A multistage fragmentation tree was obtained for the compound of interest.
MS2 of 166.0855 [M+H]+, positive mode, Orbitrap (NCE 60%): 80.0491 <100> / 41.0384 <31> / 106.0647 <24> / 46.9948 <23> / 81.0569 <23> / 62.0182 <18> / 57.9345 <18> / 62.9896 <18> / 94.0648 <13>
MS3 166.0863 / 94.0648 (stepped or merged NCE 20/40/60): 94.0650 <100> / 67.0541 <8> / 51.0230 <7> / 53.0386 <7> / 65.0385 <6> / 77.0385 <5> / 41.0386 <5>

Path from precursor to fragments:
C9H12NO2+, minus C3H4O2 gives C6H8N+
Formula: C9H11NO2
Smiles: OC(=O)c1ccn(C2CC2)c1C
